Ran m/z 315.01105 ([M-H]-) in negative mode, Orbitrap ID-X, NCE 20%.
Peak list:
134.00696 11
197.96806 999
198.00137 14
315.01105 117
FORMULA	C11H12N2O5S2
SMILES	CC(O)C(NS(=O)(=O)c1ccc2ncsc2c1)C(=O)O
